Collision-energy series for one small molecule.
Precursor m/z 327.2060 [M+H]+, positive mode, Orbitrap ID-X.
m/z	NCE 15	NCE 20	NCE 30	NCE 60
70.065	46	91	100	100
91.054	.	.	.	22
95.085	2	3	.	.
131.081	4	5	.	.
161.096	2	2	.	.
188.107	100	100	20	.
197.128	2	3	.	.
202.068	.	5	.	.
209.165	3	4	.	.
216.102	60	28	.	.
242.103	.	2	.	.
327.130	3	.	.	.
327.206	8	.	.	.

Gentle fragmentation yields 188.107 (C12H14NO+) as the main ion, while stronger fragmentation makes 70.065 (C4H8N+) the main ion.
1. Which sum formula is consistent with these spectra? C20H26N2O2
2. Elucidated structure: O=C(NCC1(C2CC2)CC1)C1CCCN1C(=O)Cc1ccccc1
